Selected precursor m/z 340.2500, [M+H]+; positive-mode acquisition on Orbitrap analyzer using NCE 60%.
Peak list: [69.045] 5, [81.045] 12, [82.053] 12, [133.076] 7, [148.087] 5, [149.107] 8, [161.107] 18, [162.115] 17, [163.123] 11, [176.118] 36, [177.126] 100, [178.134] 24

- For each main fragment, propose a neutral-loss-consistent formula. 178.134 C10H16N3+; 177.126 C10H15N3+; 176.118 C10H14N3+; 163.123 C10H15N2+; 162.115 C10H14N2+; 161.107 C10H13N2+; 82.053 C4H6N2+; 81.045 C4H5N2+
- Deduce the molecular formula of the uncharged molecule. C20H29N5
- Candidate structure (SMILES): c1cc(CNC(c2ncc[nH]2)C2CCCCC2)cc(N2CCCC2)n1
